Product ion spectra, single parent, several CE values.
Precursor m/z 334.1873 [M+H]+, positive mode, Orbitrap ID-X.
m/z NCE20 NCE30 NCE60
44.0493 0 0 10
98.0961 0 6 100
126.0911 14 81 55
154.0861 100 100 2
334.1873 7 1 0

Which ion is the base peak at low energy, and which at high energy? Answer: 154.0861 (C8H12NO2+) and 98.0961 (C6H12N+), respectively.
Fragment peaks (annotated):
154.0861 C8H12NO2+; 126.0911 C7H12NO+; 98.0961 C6H12N+
Elemental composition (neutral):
C16H23N5O3
Molecular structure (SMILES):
O=C(CN1CCCCCC1=O)NC1CCN(c2ncc[nH]c2=O)C1
